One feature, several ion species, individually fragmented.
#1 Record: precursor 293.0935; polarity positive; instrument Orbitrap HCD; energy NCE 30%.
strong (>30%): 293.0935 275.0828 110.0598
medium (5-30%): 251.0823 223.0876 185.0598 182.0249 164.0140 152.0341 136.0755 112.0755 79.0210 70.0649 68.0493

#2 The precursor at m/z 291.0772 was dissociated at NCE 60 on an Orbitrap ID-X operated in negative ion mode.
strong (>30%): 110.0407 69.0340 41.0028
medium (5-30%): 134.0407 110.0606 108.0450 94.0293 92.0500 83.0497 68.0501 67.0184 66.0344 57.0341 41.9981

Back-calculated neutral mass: 292.0862 from 293.0935 as [M+H]+; 292.0845 from 291.0772 as [M-H]-.
Molecular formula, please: C14H13FN2O4. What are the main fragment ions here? from the [M+H]+ precursor, 275.0828 C14H12FN2O3+, 136.0755 C8H10NO+, 110.0598 C6H8NO+, 70.0649 C4H8N+, 68.0493 C4H6N+. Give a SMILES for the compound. Cc1noc(C)c1CC(=O)Nc1ccc(F)c(C(=O)O)c1.
